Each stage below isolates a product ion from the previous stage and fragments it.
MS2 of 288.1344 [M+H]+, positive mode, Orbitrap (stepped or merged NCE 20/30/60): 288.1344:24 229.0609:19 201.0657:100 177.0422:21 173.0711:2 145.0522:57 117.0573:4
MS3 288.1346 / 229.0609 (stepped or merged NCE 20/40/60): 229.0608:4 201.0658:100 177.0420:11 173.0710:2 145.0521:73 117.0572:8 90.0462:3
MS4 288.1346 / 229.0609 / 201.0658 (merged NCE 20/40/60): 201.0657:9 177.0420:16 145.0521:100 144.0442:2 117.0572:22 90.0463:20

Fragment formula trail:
C15H18N3O3+, minus C3H9N gives C12H9N2O3+, minus CO gives C11H9N2O2+
1. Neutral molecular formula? C15H17N3O3
2. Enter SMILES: CC(C)NC(=O)CNC(=O)c1ccnc(-c2ccco2)c1
